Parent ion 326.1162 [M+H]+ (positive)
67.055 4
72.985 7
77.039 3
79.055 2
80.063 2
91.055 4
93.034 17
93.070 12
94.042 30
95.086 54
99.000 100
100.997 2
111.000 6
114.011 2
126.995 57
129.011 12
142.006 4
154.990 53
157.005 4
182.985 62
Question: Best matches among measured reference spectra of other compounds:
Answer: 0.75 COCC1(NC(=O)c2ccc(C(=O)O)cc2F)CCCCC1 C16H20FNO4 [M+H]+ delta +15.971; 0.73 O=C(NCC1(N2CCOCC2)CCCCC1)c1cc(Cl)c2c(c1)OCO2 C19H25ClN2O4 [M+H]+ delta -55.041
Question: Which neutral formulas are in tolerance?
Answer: C9H20ClN7O2S (+0.5 ppm), C13H21ClFNO5 (-0.9 ppm), C16H20ClNO4 (+2.6 ppm), C12H13F2N7O2 (-2.9 ppm), C10H19N3O9 (-9.9 ppm); 54 CHNOPSFCl formulas within 10 ppm
Question: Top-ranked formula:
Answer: C16H20ClNO4
Question: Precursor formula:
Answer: C16H21ClNO4+
Question: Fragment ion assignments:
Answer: 182.985 C8H4ClO3+, 154.990 C7H4ClO2+, 126.995 C6H4ClO+, 99.000 C5H4Cl+, 95.086 C7H11+
Question: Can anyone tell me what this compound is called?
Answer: 7-chloro-N-[1-(2-methoxyethyl)cyclopentyl]-1,3-dioxaindane-5-carboxamide
Question: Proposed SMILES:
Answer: COCCC1(NC(=O)c2cc(Cl)c3c(c2)OCO3)CCCC1
Question: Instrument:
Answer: Bruker timsTOF Pro 2
Question: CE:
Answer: 60 eV
Question: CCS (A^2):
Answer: 173.9
